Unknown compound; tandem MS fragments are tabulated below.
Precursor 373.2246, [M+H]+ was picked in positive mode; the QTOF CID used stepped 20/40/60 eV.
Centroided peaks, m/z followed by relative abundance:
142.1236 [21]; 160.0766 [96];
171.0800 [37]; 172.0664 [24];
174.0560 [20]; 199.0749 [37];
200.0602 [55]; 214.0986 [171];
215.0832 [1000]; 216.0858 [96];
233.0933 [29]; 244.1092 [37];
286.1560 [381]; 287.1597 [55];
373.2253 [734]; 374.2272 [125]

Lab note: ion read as [M+H]+, so M = 373.2246 - 1.0073 = 372.2173 Da.
48 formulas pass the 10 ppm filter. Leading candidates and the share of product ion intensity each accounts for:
C17H29FN4O4 +0.1 ppm, 85%
C18H33N2O4P -1.3 ppm, 79%
C20H28N4O3 +3.2 ppm, 86%
C15H29ClN8O +5.5 ppm, 81%
Most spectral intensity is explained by C20H28N4O3; it sits at +3.2 ppm with RDBE 9.
MS2 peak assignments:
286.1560 C16H20N3O2+, loss of morpholine (C4H9NO)
244.1092 C13H14N3O2+, loss of C7H15NO
215.0832 C12H11N2O2+, loss of C8H18N2O
214.0986 C12H12N3O+, loss of C8H17NO2
Bond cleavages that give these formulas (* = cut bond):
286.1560 *CC(C)CNC(=O)c1nc(-c2cccc(OC)c2)[nH]c1C
244.1092 *CNC(=O)c1nc(-c2cccc(OC)c2)[nH]c1C
215.0832 *C(=O)c1nc(-c2cccc(OC)c2)[nH]c1C
214.0986 *CNC(=O)c1nc(-c2cccc(*)c2)[nH]c1C
All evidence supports C20H28N4O3 with the connectivity COc1cccc(-c2nc(C(=O)NCC(C)CN3CCOCC3)c(C)[nH]2)c1.
